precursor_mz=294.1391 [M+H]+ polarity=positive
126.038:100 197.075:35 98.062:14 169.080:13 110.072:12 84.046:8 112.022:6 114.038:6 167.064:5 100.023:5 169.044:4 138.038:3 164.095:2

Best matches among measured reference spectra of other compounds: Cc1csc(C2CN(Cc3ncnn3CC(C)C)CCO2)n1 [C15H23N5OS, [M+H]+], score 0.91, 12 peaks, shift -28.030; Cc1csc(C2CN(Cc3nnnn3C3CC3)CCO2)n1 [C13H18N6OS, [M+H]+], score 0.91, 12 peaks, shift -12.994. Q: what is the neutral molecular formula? C13H19N5OS. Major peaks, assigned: 197.075 C9H13N2OS+; 126.038 C6H8NS+; 98.062 C5H8NO+. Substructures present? tertiary amine, morpholine, thiazole. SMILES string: Cc1csc(C2CN(Cc3nnc(C)n3C)CCO2)n1. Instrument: Bruker timsTOF Pro 2. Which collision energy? 40 eV. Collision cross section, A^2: 163.2.
